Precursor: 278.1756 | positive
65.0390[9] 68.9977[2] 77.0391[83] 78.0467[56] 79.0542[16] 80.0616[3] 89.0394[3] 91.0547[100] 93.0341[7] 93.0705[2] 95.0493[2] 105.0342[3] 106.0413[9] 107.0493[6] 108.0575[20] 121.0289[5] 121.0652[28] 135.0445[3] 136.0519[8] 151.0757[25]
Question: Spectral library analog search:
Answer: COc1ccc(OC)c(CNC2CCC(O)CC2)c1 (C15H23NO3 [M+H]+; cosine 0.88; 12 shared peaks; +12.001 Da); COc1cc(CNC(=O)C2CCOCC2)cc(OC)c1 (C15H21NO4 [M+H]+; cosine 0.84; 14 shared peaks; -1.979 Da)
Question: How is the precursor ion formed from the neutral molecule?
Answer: [M+H]+
Question: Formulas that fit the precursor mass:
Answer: C16H23NO3 (+1.9 ppm), C14H25F2NS (+2.7 ppm), C11H24ClN5O (+5.0 ppm), C14H20FN5 (-7.0 ppm), C9H20FN7O2 (+7.5 ppm); 8 CHNOPSFCl formulas within 10 ppm
Question: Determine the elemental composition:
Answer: C16H23NO3
Question: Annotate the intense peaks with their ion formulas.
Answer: 151.0757 C9H11O2+; 121.0652 C8H9O+; 108.0575 C7H8O+; 106.0413 C7H6O+; 91.0547 C7H7+; 79.0542 C6H7+; 78.0467 C6H6+; 77.0391 C6H5+
Question: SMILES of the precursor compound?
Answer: C(c1cc(OC)cc(OC)c1)N1CCC(O)(C2CC2)C1
Question: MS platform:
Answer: Bruker timsTOF Pro 2
Question: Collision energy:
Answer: 60 eV
Question: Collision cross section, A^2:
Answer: 170.7
